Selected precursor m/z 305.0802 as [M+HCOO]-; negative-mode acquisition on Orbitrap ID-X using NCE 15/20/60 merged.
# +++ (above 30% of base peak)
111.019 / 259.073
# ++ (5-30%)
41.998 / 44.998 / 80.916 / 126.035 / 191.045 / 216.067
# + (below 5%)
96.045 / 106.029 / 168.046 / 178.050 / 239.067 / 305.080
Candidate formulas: C11H17FN2S2 (+1.1 ppm), C8H18F2N2OS2 (-3.3 ppm), C10H13FN2O5 (+4.4 ppm); 16 CHNOPSFCl formulas within 5 ppm
Suggest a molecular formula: C10H13FN2O5
Product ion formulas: 259.073 C10H12FN2O5-; 216.067 C9H11FNO4-; 191.045 C9H7N2O3-; 111.019 C4H3N2O2-; 41.998 CNO-
Structure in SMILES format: CC1(F)C(O)C(CO)OC1n1ccc(=O)[nH]c1=O
